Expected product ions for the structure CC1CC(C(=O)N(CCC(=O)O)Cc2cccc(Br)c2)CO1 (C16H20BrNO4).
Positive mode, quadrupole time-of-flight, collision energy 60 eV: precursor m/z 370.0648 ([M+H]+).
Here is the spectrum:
Abundant (> 30 %): 168.9650 [C7H6Br+]
Less abundant (5–30 %): 89.0392 [C7H5+]; 90.0468 [C7H6+]
Low abundance (≤ 5 %): 83.0498 [C5H7O+]
CCS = 175.1
